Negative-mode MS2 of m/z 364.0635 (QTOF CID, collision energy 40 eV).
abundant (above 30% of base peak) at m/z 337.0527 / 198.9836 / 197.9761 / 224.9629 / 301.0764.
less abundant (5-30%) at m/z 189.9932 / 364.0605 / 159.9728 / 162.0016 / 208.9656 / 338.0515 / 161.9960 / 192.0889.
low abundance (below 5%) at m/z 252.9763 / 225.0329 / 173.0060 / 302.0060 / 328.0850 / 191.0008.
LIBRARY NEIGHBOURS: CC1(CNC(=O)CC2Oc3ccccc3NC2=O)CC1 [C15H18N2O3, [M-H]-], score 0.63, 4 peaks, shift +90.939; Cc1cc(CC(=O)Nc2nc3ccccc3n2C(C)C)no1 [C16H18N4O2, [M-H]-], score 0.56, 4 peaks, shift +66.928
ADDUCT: [M-H]-
FORMULA: C17H17Cl2N3O2
SMILES: CC1(C(=O)Nc2cnn(-c3ccc(Cl)cc3Cl)c2)CC2CCC1O2
